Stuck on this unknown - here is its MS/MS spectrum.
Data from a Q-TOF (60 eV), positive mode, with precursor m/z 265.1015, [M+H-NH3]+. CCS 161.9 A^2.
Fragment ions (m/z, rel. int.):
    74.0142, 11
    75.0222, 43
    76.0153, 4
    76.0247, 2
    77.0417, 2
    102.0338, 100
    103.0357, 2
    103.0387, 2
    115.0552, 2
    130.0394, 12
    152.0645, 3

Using [M+H-NH3]+, the arithmetic 265.1015 + 16.0193 gives 281.1208 Da for M.
Accurate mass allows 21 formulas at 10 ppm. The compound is C13H19N3O2S (+3.5 ppm, 6 rings plus double bonds).
So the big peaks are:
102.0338 C7H4N+, loss of C6H13NO2S
75.0222 C6H3+, loss of C7H14N2O2S
74.0142 C6H2+, loss of C7H15N2O2S
Portions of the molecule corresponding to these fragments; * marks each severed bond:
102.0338 *c1cccc(C#N)c1
75.0222 *c1cccc(*)c1
74.0142 *c1cccc(*)c1
Confirmed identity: N-(2-amino-2-ethylbutyl)-3-cyanobenzene-1-sulfonamide, C13H19N3O2S, N#Cc1cccc(S(=O)(=O)NCC(N)(CC)CC)c1
